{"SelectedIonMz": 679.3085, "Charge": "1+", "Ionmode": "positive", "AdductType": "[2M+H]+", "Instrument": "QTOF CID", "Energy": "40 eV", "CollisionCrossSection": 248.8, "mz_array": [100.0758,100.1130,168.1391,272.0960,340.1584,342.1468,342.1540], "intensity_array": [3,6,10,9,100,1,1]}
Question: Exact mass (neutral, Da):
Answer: 339.1504
Question: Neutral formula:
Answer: C17H25NO4S
Question: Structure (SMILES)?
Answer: CN(C(=O)CCCOc1ccc(S(C)(=O)=O)cc1)C1CCCC1
Question: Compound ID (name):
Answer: N-cyclopentyl-4-(4-methanesulfonylphenoxy)-N-methylbutanamide
